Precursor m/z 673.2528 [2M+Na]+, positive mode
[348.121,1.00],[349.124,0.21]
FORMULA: C19H19NO4
FRAGMENTS: 348.121 C19H19NNaO4+
INSTRUMENT: Bruker timsTOF Pro 2
COLLISION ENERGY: 20 eV
CCS: 260.3
